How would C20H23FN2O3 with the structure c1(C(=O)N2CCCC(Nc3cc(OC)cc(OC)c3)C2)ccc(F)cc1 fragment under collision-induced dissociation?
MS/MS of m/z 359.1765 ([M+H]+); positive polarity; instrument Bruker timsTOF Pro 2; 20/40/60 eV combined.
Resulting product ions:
# m/z,intensidad,asignación
359.177,711,C20H24FN2O3+
206.099,448,C12H13FNO+
154.087,33,
123.025,999,C7H4FO+
95.030,227,C6H4F+
75.024,24,
Collision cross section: 188.0
